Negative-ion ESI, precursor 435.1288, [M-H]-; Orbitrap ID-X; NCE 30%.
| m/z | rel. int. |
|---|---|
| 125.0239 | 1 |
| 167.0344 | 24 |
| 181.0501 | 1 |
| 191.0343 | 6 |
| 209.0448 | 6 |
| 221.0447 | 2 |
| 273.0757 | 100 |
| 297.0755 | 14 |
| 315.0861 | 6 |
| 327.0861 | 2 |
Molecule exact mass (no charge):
436.1369
Annotated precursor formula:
C21H23O10-
Which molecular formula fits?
C21H24O10
Identify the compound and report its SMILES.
O=C(CCc1ccc(O)cc1)c1c(O)cc(OC2OC(CO)C(O)C(O)C2O)cc1O
Name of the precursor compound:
Trilobatin
